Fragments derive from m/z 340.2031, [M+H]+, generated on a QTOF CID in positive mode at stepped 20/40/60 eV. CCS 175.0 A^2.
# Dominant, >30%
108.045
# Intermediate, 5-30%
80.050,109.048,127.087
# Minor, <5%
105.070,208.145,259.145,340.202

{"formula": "C20H25N3O2", "precursor_ion": "C20H26N3O2+", "fragments": "127.087 C6H11N2O+; 108.045 C6H6NO+; 80.050 C5H6N+", "smiles": "c1(C(=O)N2CCCN(C(=O)CCc3ccccc3)CC2)cccn1C"}
